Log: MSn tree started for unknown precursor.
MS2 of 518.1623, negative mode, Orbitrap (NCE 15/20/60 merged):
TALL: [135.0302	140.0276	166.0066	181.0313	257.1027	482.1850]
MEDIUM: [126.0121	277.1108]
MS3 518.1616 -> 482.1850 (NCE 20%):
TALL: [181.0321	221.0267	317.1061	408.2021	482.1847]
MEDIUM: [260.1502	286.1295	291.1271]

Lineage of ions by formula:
C24H29ClN5O4S- -(ClH)-> C24H28N5O4S-
1. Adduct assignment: [M+Cl]-
2. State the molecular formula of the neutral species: C24H29N5O4S
3. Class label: Benzoic acids and derivatives
4. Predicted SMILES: CCOC(=O)c1ccc(NC(=O)CSc2cc(N3CCC(C(=O)NC4CC4)CC3)ncn2)cc1
5. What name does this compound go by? ETHYL 4-[2-({6-[4-(CYCLOPROPYLCARBAMOYL)PIPERIDIN-1-YL]PYRIMIDIN-4-YL}SULFANYL)ACETAMIDO]BENZOATE
